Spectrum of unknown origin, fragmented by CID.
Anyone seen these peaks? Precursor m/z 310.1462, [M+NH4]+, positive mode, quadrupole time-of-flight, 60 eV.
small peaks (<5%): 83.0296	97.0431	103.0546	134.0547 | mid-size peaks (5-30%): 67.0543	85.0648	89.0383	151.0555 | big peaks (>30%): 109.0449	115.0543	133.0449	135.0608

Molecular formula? C14H14F2N4O
Which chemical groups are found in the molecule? urea, benzene ring, pyrazole, aryl fluoride
Predicted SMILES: O=C(NCc1cc[nH]n1)N1CCc2c(F)ccc(F)c2C1
